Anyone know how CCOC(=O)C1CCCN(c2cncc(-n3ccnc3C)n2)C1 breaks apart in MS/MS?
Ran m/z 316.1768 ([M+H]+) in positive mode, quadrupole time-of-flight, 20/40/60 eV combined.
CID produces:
84.081;6 (C5H10N+)
112.076;5 (C6H10NO+)
188.090;4
242.140;7 (C13H16N5+)
288.146;31 (C14H18N5O2+)
316.177;100 (C16H22N5O2+)
Ion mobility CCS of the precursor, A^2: 177.0
